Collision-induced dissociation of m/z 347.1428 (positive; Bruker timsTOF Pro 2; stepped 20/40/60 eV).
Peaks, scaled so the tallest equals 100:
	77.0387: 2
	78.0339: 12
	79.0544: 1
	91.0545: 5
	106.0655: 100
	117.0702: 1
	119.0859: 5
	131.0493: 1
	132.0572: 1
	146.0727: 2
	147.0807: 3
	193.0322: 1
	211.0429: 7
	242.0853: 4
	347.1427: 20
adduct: [M+H]+
neutral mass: 346.1351
diagnostic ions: 91.0545 = benzyl/tropylium
formula: C18H22N2O3S
smiles: CC(c1ccccn1)N(C)S(=O)(=O)c1cccc2c1OC(C)(C)C2
